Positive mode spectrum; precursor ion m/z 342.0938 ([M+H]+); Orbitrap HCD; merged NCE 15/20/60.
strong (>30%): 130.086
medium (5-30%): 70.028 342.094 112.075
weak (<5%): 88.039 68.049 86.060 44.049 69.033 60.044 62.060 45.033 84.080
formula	C14H19N3O3S2
smiles	Cc1sc2nc(SCCCC(=O)NCCO)[nH]c(=O)c2c1C
